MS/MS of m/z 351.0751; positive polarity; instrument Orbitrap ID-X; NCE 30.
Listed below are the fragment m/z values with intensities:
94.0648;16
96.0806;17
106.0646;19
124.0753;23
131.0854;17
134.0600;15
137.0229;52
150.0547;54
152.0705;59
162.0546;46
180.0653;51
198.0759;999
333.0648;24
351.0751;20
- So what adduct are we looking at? [M+H]+
- Neutral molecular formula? C16H15ClN2O5
- Tentative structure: O=C(Nc1cc2c(cc1Cl)OCO2)c1coc(C2CCOCC2)n1
